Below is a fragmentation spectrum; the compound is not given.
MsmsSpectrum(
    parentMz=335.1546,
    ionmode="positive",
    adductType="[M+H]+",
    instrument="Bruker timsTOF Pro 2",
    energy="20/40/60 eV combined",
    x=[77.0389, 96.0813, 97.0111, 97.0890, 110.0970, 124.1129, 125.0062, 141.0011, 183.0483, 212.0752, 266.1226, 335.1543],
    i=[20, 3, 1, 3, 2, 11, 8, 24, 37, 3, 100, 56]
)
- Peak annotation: 266.1226 C14H20NO2S+; 183.0483 C9H11O2S+; 141.0011 C6H5O2S+; 124.1129 C8H14N+; 77.0389 C6H5+
- Fragment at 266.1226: C14H20NO2S+
- Which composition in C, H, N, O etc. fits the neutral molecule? C16H22N4O2S
- Index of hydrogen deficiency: 8
- Compound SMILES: O=S(=O)(CCCN1CCCC1Cn1cncn1)c1ccccc1
